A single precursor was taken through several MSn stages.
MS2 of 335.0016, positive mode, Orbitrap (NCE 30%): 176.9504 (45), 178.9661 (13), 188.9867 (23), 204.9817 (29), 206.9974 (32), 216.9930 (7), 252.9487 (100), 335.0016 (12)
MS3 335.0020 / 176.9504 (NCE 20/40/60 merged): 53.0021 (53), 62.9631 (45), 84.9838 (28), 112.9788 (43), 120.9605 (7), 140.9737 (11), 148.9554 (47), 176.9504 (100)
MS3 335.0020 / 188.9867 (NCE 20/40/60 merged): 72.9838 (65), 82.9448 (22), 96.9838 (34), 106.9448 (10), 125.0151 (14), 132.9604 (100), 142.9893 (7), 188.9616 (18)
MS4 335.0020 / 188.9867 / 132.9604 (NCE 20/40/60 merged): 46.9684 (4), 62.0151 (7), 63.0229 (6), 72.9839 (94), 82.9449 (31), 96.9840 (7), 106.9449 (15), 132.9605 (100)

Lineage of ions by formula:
C12H13Cl2N2O3S+, minus C4H6N2O2S gives C8H7Cl2O+, minus C3H4O gives C5H3Cl2+
Which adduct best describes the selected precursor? [M+H]+
Elemental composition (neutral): C12H12Cl2N2O3S
Output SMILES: CCOc1cc(Cl)c(S(=O)(=O)n2ccnc2C)cc1Cl
